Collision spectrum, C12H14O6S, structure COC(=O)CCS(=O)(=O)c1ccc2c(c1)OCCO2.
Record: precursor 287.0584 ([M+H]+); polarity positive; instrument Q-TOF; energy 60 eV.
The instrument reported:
<peaks>
- 77.0394 = 20
- 82.9961 = 15
- 107.0127 = 22
- 120.0210 = 100
- 125.0227 = 15
- 156.9949 = 94
- 167.9891 = 72
- 183.0115 = 25
</peaks>
CCS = 157.6
